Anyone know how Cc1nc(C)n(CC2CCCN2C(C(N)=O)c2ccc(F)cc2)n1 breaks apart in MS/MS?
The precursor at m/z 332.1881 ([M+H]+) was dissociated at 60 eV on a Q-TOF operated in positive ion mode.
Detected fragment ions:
big peaks (30-100%): [97.045 [C6H6F+] / 124.056 [C7H7FN+]]
mid-size peaks (5-30%): [84.081 [C5H10N+] / 109.045 [C7H6F+] / 148.057 [C9H7FN+] / 188.087 [C12H11FN+] / 190.103 [C12H13FN+]]
small peaks (0-5%): [77.038 [C6H5+] / 82.066 [C5H8N+] / 112.077 [C6H10NO+] / 122.040 [C7H5FN+] / 136.057 [C8H7FN+] / 170.097 [C12H12N+]]
